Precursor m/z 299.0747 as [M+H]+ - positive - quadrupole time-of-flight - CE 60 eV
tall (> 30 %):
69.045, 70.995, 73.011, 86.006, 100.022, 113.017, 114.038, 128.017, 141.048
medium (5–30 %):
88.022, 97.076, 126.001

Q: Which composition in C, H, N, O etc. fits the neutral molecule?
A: C10H14N6OS2
Q: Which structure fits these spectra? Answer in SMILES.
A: CC(=O)N(CC)c1nc(CSc2nnc(N)[nH]2)cs1
